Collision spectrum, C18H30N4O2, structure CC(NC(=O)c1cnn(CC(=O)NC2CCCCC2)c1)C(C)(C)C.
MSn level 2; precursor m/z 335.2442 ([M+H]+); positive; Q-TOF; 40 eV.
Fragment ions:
-----
1) mz 81.045 abund 5 "C4H5N2+"
2) mz 83.086 abund 8 "C6H11+"
3) mz 112.051 abund 10 "C4H6N3O+"
4) mz 124.052 abund 97 "C5H6N3O+"
5) mz 126.067 abund 7 "C5H8N3O+"
6) mz 151.062 abund 7 "C6H7N4O+"
7) mz 152.046 abund 21 "C6H6N3O2+"
8) mz 169.073 abund 100 "C6H9N4O2+"
-----
